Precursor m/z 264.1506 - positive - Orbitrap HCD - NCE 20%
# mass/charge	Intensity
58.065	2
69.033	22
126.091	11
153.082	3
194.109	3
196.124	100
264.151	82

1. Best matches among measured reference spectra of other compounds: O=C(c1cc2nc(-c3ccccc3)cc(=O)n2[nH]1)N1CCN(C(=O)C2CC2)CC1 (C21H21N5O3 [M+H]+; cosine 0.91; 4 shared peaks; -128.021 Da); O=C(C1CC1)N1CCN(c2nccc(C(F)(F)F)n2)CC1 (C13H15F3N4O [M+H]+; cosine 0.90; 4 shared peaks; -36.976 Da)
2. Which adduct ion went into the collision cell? [M+H]+
3. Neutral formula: C14H18FN3O
4. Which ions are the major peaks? 196.124 C10H15FN3+; 153.082 C8H10FN2+; 126.091 C7H12NO+; 69.033 C4H5O+
5. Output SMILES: O=C(C1CC1)N1CCCN(c2cccc(F)n2)CC1
